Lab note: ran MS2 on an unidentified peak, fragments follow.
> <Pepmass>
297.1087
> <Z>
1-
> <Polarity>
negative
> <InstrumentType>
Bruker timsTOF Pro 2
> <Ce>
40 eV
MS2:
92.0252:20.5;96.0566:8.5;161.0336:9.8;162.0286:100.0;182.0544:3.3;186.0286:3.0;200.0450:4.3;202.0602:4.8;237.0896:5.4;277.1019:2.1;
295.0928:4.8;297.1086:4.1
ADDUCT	[M-H]-
PRECURSOR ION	C12H12F3N6-
FRAGMENTS	237.0896 C12H9N6-, 202.0602 C8H7F3N3-, 200.0450 C8H5F3N3-, 182.0544 C8H6F2N3-, 162.0286 C5H3F3N3-, 161.0336 C6H4F3N2-, 96.0566 C4H6N3-, 92.0252 C4H2N3-
FORMULA	C12H13F3N6
RDBE	8
GROUPS	aniline nitrogen; pyrimidine; trifluoromethyl
SMILES	Cc1nnc2n1CC(Nc1nccc(C(F)(F)F)n1)CC2
